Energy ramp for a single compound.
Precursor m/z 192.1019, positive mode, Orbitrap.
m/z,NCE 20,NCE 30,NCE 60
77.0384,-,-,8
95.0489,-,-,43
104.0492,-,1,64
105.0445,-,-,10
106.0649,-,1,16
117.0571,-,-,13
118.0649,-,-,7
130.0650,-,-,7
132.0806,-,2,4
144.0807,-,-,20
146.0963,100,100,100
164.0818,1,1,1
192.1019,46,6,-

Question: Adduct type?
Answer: [M+H]+
Question: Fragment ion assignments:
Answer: 146.0963 C10H12N+; 144.0807 C10H10N+; 117.0571 C8H7N+; 106.0649 C7H8N+; 104.0492 C7H6N+
Question: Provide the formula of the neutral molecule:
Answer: C11H13NO2
Question: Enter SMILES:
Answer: O=C(O)C1CCCN1c1ccccc1
